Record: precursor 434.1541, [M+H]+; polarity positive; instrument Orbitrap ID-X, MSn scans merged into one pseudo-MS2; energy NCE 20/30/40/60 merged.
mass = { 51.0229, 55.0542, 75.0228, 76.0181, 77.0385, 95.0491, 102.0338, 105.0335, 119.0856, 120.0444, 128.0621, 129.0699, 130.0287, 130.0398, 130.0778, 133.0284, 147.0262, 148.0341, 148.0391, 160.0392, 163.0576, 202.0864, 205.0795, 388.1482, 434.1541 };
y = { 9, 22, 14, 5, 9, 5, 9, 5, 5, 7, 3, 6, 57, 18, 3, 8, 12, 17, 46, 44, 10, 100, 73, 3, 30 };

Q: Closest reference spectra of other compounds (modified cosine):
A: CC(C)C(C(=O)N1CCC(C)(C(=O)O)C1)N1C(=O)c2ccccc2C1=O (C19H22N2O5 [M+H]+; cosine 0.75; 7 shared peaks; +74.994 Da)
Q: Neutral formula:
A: C24H23N3O3S
Q: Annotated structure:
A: Cc1ccc(-c2nc(NC(=O)C(C(C)C)N3C(=O)c4ccccc4C3=O)sc2C)cc1
Q: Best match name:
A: 2-(1,3-dioxo-1,3-dihydro-2H-isoindol-2-yl)-3-methyl-N-[5-methyl-4-(4-methylphenyl)-1,3-thiazol-2-yl]butanamide
